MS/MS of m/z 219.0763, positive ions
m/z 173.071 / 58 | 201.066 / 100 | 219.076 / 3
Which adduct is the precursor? [M+H]+. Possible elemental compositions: C9H12F2N2S (+0.4 ppm), C11H10N2O3 (-0.5 ppm), C8H14ClF3O (+2.3 ppm), C7H14F3O2P (+3.1 ppm), C6H11ClN6O (+3.4 ppm); 6 CHNOPSFCl formulas within 5 ppm. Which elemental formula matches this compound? C11H10N2O3. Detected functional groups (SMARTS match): carboxylic acid; benzene ring. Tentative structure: O=C(O)CCc1nc2ccccc2[nH]c1=O. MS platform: Orbitrap ID-X. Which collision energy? NCE 20.
